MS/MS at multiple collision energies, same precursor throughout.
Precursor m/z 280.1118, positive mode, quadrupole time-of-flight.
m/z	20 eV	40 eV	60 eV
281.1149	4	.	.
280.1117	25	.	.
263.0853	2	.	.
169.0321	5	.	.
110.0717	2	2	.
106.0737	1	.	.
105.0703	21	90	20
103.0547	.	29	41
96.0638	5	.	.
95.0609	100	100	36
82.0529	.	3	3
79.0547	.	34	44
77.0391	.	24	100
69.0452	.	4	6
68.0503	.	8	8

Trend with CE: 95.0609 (C5H7N2+) dominant early, 77.0391 (C6H5+) dominant late.
Ion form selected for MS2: [M+H]+
Peak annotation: 105.0703 C8H9+; 103.0547 C8H7+; 95.0609 C5H7N2+; 79.0547 C6H7+; 77.0391 C6H5+
Proposed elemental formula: C13H17N3O2S
What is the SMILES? CCc1ccccc1S(=O)(=O)NCCc1cn[nH]c1
